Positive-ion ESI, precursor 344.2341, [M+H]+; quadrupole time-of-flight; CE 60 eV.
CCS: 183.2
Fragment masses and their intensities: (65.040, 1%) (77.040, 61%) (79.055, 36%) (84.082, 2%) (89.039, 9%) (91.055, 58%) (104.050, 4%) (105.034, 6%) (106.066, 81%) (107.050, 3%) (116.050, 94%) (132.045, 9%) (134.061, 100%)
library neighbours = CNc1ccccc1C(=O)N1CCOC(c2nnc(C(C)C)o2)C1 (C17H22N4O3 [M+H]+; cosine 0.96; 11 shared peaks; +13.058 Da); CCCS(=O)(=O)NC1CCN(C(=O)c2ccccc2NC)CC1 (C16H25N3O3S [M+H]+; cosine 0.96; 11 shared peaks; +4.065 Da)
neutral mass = 343.2260
formula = C20H29N3O2
fragments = 134.061 C8H8NO+; 132.045 C8H6NO+; 116.050 C8H6N+; 106.066 C7H8N+; 91.055 C7H7+; 89.039 C7H5+; 79.055 C6H7+; 77.040 C6H5+
rdbe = 8
groups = amide; aniline nitrogen; benzene ring; piperidine
name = 2-cyclopentyl-N-{1-[2-(methylamino)benzoyl]piperidin-4-yl}acetamide
smiles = C(C(=O)NC1CCN(C(=O)c2ccccc2NC)CC1)C1CCCC1
